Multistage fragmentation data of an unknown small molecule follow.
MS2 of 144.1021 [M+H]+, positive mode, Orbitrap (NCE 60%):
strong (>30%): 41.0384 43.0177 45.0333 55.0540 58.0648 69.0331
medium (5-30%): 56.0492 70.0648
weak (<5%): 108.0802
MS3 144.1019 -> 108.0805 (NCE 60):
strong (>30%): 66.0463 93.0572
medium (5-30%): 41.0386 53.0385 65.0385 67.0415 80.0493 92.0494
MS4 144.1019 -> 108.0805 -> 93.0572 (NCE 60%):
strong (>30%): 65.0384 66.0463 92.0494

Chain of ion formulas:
C7H14NO2+ -(H4O2)-> C7H10N+ -(CH3)-> C6H7N+
1. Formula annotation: C7H13NO2
2. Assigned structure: C(C)C1NCCC1C(=O)O
